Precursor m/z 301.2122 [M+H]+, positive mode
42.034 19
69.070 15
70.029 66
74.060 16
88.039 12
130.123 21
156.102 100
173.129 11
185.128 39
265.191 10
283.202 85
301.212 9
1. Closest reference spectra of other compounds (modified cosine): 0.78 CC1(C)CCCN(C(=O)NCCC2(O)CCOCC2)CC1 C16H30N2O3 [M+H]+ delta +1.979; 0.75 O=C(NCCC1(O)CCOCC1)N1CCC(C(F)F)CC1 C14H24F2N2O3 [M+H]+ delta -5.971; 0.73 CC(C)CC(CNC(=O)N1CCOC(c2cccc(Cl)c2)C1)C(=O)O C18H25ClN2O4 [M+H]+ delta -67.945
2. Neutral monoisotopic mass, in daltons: 300.2049
3. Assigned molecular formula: C15H28N2O4
4. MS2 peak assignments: 283.202 C15H27N2O3+; 156.102 C8H14NO2+; 70.029 C3H4NO+
5. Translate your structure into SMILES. CC(C)C1CN(C(=O)NCCC2(O)CCOCC2)CCO1
6. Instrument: Orbitrap ID-X, MSn scans merged into one pseudo-MS2
7. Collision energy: NCE 15/20/40/60 merged
